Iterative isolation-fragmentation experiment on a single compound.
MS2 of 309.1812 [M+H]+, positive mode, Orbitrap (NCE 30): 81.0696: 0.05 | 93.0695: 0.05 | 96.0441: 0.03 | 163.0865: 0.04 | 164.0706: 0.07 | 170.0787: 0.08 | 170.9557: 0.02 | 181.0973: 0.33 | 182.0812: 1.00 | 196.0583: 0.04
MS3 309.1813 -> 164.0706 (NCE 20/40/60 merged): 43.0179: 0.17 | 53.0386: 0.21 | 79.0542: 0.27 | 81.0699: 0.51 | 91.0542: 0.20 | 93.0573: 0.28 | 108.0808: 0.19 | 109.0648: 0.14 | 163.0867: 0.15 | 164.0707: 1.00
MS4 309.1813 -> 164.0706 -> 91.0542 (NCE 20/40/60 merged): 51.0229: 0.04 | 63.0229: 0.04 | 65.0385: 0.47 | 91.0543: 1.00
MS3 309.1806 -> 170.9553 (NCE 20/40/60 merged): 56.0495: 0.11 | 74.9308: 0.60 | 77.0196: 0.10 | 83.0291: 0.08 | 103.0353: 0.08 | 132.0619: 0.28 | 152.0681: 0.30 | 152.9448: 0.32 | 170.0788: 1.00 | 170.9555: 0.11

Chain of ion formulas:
C16H25N2O4+ -(C7H15NO2)-> C9H10NO2+ -(C2H3NO2)-> C7H7+
FORMULA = C16H24N2O4
SMILES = CCc1[nH]c(=O)c(C(=O)NC2(CCO)CCOCC2)cc1C
